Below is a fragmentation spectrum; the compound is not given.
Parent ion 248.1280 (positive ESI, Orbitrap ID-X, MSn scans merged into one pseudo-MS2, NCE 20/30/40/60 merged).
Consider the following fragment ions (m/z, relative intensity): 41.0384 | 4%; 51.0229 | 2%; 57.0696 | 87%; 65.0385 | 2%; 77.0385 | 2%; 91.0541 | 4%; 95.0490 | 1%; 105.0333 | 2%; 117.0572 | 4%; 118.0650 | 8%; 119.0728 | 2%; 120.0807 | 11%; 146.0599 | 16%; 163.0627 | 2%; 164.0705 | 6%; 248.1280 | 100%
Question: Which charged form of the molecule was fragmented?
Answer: [M+H]+
Question: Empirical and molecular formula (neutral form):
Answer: C14H17NO3
Question: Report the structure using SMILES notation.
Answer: c1(C(=O)O)ccc2c(c1)CCN2C(=O)C(C)(C)C
